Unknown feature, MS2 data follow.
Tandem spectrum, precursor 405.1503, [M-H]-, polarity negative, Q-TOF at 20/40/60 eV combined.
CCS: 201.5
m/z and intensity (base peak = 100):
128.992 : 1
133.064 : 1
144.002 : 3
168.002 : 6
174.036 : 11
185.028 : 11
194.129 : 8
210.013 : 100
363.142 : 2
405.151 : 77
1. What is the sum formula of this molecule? C20H24ClFN4O2
2. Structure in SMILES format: Cc1nn(C(C)C)c(C)c1CC(=O)NC1CC(=O)N(c2ccc(Cl)c(F)c2)C1
